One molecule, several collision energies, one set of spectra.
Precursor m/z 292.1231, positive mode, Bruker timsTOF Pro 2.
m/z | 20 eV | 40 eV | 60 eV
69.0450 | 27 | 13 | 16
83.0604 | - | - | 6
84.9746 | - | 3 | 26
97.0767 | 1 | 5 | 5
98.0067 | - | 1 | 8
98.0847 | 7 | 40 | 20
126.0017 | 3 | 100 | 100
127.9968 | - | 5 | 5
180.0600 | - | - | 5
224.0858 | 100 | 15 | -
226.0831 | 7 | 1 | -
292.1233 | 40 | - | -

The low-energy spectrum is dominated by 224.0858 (C10H14N3OS+), the high-energy spectrum by 126.0017 (C5H4NOS+).
1. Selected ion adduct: [M+H]+
2. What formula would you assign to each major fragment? 224.0858 C10H14N3OS+, 126.0017 C5H4NOS+, 98.0847 C5H10N2+, 69.0450 C3H5N2+
3. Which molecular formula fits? C13H17N5OS
4. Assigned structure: Cc1nscc1C(=O)N1CCN(C)C(c2ncc[nH]2)C1
